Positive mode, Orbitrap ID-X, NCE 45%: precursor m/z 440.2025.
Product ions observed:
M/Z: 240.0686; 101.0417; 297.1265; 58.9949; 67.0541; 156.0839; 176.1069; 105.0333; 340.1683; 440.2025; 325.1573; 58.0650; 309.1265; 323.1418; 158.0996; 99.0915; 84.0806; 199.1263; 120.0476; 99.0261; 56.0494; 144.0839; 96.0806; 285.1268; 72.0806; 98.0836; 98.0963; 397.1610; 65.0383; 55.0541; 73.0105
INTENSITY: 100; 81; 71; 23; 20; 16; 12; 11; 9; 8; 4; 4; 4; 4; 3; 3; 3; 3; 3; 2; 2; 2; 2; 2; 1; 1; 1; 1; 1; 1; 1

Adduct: [M+H]+
Neutral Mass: 439.1963
Fragments: 297.1265 C14H21N2O3S+, 240.0686 C11H14NO3S+, 101.0417 C5H9S+
Formula: C21H33N3O3S2
Rdbe: 7
Name: N,N-diethyl-4-[4-(thian-4-yl)-1,4-diazepane-1-carbonyl]benzene-1-sulfonamide
Smiles: C1CC(N2CCCN(C(=O)c3ccc(S(=O)(=O)N(CC)CC)cc3)CC2)CCS1
